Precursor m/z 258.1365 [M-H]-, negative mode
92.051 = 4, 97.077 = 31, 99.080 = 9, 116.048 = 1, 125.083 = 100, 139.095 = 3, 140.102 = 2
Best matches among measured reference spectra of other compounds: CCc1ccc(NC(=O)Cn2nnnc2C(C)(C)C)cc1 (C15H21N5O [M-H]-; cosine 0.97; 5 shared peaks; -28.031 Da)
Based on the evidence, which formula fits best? C13H17N5O
What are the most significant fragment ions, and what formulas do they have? 125.083 C5H9N4-; 92.051 C6H6N-
Annotation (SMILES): CC(C)(C)c1nnnn1CC(=O)Nc1ccccc1
Q: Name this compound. 2-(5-tert-butyl-1H-1,2,3,4-tetrazol-1-yl)-N-phenylacetamide
Instrument: Bruker timsTOF Pro 2
Which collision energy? 40 eV
CCS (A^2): 193.1
